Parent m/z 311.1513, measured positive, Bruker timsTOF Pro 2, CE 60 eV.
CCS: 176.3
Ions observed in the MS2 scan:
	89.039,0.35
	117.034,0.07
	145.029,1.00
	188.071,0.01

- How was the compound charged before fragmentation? [M+H]+
- Elemental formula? C17H18N4O2
- Structural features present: amide; secondary amine; benzene ring; piperazine; furan; pyrazole
- SMILES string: Cn1cc(C2CNCCN2C(=O)c2coc3ccccc23)cn1
